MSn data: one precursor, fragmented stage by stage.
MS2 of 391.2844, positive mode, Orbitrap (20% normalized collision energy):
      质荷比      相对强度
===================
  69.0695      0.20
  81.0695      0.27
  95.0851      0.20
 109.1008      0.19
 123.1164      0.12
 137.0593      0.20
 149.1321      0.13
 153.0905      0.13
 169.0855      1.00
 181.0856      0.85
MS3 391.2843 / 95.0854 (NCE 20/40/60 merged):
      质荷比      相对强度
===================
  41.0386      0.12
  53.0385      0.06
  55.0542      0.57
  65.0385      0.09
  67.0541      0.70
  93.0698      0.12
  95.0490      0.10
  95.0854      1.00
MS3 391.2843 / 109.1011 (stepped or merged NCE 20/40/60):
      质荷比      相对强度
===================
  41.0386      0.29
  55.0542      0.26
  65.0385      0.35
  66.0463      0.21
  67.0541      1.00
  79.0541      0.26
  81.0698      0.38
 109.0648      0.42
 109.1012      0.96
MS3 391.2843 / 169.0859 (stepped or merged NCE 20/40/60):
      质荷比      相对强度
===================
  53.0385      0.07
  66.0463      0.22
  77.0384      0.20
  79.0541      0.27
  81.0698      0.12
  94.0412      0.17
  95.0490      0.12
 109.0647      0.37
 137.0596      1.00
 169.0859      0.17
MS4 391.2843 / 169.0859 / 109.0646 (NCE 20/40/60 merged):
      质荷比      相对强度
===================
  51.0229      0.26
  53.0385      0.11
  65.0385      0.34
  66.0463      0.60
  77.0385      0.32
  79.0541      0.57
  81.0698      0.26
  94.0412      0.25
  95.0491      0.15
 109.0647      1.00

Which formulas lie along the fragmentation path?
C24H39O4+, minus C17H28O4 gives C7H11+
C24H39O4+, minus C16H26O4 gives C8H13+
C24H39O4+, minus C15H26O gives C9H13O3+, minus C2H4O2 gives C7H9O+
1. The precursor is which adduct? [M+H]+
2. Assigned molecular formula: C24H38O4
3. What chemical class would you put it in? Prenol lipids
4. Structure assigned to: antroquinonol
5. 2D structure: COC1=C(OC)C(O)C(CC=C(C)CCC=C(C)CCC=C(C)C)C(C)C1=O
6. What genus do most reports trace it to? Taiwanofungus
